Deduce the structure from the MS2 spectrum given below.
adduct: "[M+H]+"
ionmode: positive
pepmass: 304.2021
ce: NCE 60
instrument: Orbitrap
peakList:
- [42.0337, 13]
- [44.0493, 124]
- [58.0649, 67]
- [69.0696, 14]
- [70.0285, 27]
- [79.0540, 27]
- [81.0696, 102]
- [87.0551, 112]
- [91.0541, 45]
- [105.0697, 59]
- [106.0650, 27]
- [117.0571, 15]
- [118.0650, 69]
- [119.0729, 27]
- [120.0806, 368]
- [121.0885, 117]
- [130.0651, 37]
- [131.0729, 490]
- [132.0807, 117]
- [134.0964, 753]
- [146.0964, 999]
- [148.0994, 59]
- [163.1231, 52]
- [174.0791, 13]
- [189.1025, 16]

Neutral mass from [M+H]+: 304.2021 - 1.0073 = 303.1948 Da.
Against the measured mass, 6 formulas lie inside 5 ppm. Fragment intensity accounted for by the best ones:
C17H25N3O2 +0.5 ppm, 100%
C10H25N9S -1.8 ppm, 49%
C14H26FN3O3 -3.3 ppm, 16%
C12H26ClN7 +3.3 ppm, 13%
C15H30NO3P -5.0 ppm, 13%
In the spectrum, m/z 87.0551 is attributed to C3H7N2O+ from C17H25N3O2, which C10H25N9S cannot reproduce.
The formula C17H25N3O2 best accounts for the observed fragments, at +0.5 ppm and RDBE 7.
Fragment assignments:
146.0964 C10H12N+, loss of C7H14N2O2
134.0964 C9H12N+, loss of C8H14N2O2
131.0729 C9H9N+, loss of C8H17N2O2
120.0806 C8H10N+, loss of C9H16N2O2
44.0493 C2H6N+, loss of C15H20N2O2
Substructures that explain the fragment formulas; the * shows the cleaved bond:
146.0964 *CCN(C)c1ccccc1C*
Correct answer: CN1CCN(C(=O)NC2CCC(O)CC2)Cc2ccccc21 with formula C17H25N3O2
